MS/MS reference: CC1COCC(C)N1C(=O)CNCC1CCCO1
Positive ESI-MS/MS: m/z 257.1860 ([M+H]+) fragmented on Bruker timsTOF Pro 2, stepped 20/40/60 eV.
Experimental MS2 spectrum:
67.0545 21 C5H7+
70.0654 384 C4H8N+
83.0494 44 C5H7O+
85.0651 48 C5H9O+
96.0812 53 C6H10N+
114.0916 999 C6H12NO+
116.1073 337 C6H14NO+
257.1863 497 C13H25N2O3+
